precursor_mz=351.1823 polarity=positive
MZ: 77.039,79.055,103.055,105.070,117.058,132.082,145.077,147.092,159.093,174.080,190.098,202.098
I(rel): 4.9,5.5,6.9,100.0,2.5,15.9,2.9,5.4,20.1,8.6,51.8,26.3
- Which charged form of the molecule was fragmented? [M+H]+
- Formula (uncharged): C20H22N4O2
- Assign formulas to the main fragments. 202.098 C11H12N3O+; 190.098 C10H12N3O+; 132.082 C9H10N+; 105.070 C8H9+; 103.055 C8H7+; 79.055 C6H7+; 77.039 C6H5+
- Structurally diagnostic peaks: 77.039 = phenyl
- Propose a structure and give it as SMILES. Cc1ccc(C)c(-n2cnc(=O)n2CC(=O)NC(C)c2ccccc2)c1
- Instrument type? Bruker timsTOF Pro 2
- Collision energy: 40 eV
- CCS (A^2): 195.2
